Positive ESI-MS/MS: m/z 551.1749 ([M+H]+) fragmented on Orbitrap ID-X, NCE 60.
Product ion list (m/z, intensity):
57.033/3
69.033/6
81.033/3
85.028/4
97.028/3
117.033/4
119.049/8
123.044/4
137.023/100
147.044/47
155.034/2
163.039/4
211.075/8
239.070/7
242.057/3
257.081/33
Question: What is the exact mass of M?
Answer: 550.1686
Question: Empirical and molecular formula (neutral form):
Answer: C26H30O13
Question: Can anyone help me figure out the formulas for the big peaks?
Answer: 257.081 C15H13O4+; 211.075 C14H11O2+; 147.044 C9H7O2+; 137.023 C7H5O3+; 119.049 C8H7O+
Question: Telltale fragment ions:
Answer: 147.044 = coumaroyl acylium
Question: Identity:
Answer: Isoliquiritin apioside
Question: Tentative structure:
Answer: c1(OC2OC(CO)C(O)C(O)C2OC2OCC(O)(CO)C2O)ccc(C=CC(=O)c2ccc(O)cc2O)cc1
Question: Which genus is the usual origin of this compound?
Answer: Glycyrrhiza
